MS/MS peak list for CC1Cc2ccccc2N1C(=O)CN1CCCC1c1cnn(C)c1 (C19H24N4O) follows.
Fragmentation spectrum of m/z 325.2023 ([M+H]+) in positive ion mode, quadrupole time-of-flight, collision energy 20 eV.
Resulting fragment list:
Large [30-100%] | 325.202 243.150 164.119 135.092
Medium [5-30%] | 95.061
Small [0-5%] | 134.096 82.065
CCS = 178.8
